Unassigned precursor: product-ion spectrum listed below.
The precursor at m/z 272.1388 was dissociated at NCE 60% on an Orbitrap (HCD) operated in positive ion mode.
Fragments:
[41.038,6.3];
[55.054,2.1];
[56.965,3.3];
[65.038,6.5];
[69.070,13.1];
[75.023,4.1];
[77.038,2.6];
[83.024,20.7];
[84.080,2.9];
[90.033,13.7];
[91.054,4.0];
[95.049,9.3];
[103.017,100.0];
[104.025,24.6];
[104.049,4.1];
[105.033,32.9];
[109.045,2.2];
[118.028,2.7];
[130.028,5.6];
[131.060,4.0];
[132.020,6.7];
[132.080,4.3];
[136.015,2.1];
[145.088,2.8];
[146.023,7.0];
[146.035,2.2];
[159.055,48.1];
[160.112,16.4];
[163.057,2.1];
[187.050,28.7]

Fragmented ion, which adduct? [M+H]+. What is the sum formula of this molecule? C15H17N3O2. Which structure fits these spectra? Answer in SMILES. Cc1noc(-c2ccc(C(=O)N3CCCCC3)cc2)n1.
